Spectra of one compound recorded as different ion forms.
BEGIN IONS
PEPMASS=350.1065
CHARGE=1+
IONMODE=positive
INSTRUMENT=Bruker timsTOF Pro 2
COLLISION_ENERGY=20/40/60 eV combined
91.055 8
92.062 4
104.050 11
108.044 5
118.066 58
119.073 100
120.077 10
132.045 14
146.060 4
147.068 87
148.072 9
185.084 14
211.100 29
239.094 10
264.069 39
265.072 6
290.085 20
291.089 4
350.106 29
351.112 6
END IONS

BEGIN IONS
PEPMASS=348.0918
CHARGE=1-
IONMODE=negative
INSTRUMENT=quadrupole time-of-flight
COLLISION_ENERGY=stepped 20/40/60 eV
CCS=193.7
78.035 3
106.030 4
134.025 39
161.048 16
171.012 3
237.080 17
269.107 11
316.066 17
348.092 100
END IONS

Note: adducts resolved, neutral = 349.0992 from 350.1065 as [M+H]+; 349.0991 from 348.0918 as [M-H]-.
1. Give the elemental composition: C17H19NO5S
2. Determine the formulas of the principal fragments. from the [M-H]- precursor, 316.066 C16H14NO4S-; 269.107 C16H15NO3-; 161.048 C9H7NO2-; 134.025 C7H4NO2-; 106.030 C6H4NO-
3. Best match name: N-[4-(4-methanesulfonylphenoxy)phenyl]-2-methoxypropanamide
4. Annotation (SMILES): COC(C)C(=O)Nc1ccc(Oc2ccc(S(C)(=O)=O)cc2)cc1
